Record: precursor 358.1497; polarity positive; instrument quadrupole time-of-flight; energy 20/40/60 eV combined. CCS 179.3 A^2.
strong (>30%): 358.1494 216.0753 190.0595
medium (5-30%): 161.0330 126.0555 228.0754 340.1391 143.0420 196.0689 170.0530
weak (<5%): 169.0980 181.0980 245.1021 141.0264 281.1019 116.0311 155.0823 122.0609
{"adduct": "[M+H]+", "formula": "C15H18F3N5O2", "groups": "amide, lactam, pyrimidine, trifluoromethyl", "smiles": "CNC(=O)C1CC(=O)N(C2CN(c3nc(C)cc(C(F)(F)F)n3)C2)C1"}
